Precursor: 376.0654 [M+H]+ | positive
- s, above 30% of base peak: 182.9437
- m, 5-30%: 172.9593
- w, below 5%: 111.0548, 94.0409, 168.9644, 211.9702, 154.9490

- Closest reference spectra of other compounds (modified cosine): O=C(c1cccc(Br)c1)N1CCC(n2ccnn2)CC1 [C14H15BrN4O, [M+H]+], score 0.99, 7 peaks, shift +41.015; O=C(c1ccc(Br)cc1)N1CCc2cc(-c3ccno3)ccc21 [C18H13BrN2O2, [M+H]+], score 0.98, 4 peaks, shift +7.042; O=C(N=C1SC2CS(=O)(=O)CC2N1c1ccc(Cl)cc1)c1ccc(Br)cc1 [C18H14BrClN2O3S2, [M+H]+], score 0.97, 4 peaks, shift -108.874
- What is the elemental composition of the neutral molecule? C17H18BrN3O2
- Groups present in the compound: amide; benzene ring; pyrrolidine; aryl bromide
- Which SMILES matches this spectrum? Cc1ccc(OCC2CCN(C(=O)c3cccc(Br)c3)C2)nn1
- Which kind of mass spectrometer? Orbitrap ID-X
- CE: 60% (normalized)
